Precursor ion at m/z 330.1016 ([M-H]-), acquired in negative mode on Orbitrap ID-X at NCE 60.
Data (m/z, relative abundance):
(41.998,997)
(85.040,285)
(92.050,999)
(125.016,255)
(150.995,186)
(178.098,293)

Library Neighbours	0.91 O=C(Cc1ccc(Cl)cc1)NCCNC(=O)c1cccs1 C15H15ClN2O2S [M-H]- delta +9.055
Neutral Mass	331.1088
Candidate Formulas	C14H21NO6S (-0.2 ppm), C17H18ClN3O2 (+0.4 ppm), C14H22Cl2F3N (+2.2 ppm), C14H19ClFN3O3 (-3.1 ppm), C15H17N5O2S (-4.3 ppm); 25 CHNOPSFCl formulas within 5 ppm
Formula	C17H18ClN3O2
Diagnostic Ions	41.998 = cyanate
Smiles	Cc1ccc(C(=O)NCCNC(=O)Cc2ccc(Cl)cc2)cn1
